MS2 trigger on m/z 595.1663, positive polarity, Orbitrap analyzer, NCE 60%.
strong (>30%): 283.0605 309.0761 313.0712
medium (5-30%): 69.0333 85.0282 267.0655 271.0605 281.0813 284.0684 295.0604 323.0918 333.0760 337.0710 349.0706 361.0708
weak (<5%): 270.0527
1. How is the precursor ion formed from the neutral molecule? [M+H]+
2. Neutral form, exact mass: 594.1585
3. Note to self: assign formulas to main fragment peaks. 313.0712 C17H13O6+; 309.0761 C18H13O5+; 283.0605 C16H11O5+
4. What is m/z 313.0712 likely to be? C17H13O6+
5. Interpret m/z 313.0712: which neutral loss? C10H18O9
6. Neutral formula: C27H30O15
7. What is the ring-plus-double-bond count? 13
8. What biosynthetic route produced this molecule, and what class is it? Shikimates and Phenylpropanoids > Flavonoids > Flavones
9. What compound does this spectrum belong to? Meloside A
10. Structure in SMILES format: O=c1cc(-c2ccc(O)cc2)oc2cc(O)c(C3OC(CO)C(O)C(O)C3OC3OC(CO)C(O)C(O)C3O)c(O)c12
